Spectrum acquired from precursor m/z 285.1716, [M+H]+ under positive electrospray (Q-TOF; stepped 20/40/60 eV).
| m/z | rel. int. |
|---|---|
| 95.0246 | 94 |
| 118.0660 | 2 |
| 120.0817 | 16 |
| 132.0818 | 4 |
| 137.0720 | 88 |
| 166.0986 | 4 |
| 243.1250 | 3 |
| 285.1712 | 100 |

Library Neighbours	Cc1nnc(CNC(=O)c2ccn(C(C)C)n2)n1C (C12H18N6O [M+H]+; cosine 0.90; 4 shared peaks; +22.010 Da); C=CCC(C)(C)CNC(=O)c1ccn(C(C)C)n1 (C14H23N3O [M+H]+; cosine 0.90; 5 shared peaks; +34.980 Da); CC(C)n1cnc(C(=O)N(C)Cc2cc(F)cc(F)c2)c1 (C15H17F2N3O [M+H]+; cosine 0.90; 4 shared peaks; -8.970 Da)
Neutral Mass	284.1637
Formula	C16H20N4O
Precursor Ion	C16H21N4O+
Groups	amide; pyridine; pyrrolidine; pyrazole
Smiles	CC(C)n1ccc(C(=O)N2CCC(c3ccncc3)C2)n1
